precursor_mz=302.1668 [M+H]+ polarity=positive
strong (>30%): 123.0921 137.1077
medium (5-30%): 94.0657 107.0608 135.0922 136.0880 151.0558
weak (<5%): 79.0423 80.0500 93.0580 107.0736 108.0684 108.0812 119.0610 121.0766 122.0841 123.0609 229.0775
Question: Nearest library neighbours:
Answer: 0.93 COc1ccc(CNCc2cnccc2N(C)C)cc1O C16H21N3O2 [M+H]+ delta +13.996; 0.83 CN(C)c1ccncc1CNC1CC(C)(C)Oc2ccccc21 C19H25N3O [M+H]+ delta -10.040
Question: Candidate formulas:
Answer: C17H20FN3O (+1.6 ppm), C13H26ClF2NO2 (-8.3 ppm), C14H24FN3OS (-9.6 ppm); 21 CHNOPSFCl formulas within 10 ppm
Question: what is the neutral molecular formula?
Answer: C17H20FN3O
Question: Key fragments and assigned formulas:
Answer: 151.0558 C9H8FO+, 137.1077 C8H13N2+, 123.0921 C7H11N2+
Question: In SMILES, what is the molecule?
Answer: CN(C)c1ccncc1CNC1CCOc2ccc(F)cc21
Question: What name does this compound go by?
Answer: 3-{[(6-fluoro-3,4-dihydro-2H-1-benzopyran-4-yl)amino]methyl}-N,N-dimethylpyridin-4-amine
Question: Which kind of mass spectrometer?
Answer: Bruker timsTOF Pro 2
Question: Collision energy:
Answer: 40 eV
Question: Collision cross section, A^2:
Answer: 162.7
